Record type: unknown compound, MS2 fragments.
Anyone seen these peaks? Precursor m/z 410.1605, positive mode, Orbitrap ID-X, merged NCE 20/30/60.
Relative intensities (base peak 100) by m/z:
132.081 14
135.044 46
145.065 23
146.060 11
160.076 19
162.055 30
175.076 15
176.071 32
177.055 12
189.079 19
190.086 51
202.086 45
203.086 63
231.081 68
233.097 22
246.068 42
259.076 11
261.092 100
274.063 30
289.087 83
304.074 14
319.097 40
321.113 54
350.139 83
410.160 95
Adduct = [M+H]+
Neutral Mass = 409.1525
Precursor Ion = C23H24NO6+
Fragments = 350.139 C21H20NO4+, 321.113 C20H17O4+, 289.087 C19H13O3+, 261.092 C18H13O2+, 246.068 C17H10O2+, 202.086 C12H12NO2+, 190.086 C11H12NO2+, 135.044 C8H7O2+
Neutral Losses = C2H4O2 (acetic acid) to 350.139
Diagnostic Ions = 135.044 = methylenedioxybenzyl or methoxybenzoyl
Formula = C23H23NO6
Rdbe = 13
Class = Benzophenanthridine alkaloids / Hexahydrobenzophenanthridine alkaloids
Np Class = Alkaloids / Tyrosine alkaloids
Groups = ester, tertiary amine, benzene ring
Name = Acetylcorynoline
Smiles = CC(=O)OC1Cc2cc3c(cc2C2N(C)Cc4c(ccc5c4OCO5)C12C)OCO3
Main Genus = Corydalis
